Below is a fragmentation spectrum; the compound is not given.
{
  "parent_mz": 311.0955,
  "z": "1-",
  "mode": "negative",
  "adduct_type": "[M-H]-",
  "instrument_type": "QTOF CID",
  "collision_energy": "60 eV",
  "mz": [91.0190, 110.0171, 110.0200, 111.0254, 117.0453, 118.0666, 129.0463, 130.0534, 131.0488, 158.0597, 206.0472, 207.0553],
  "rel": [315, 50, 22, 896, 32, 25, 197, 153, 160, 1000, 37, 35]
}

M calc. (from [M-H]-): 311.0955 + 1.0073 = 312.1028 Da
Accurate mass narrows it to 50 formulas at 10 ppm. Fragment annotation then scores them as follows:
C17H17N2O2P 0.0 ppm, 99%
C9H13FN10S -0.5 ppm, 100%
C16H13FN4O2 +1.7 ppm, 99%
C19H12N4O +5.3 ppm, 99%
C16H16N4OS -5.5 ppm, 100%
Fragments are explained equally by C16H13FN4O2 and C9H13FN10S; identified formula C16H13FN4O2 (+1.7 ppm, RDBE 12).
Observed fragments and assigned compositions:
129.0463 C8H5N2-, loss of C8H7FN2O2
111.0254 C6H4FO-, loss of C10H8N4O
91.0190 C6H3O-, loss of C10H9FN4O
Substructures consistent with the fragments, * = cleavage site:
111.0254 *c1ccc(O)cc1F
91.0190 *c1ccc(O)cc1*
Match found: C16H13FN4O2 / c1nc(-c2ccc(NC(=O)c3ccc(O)cc3F)cc2)nn1C
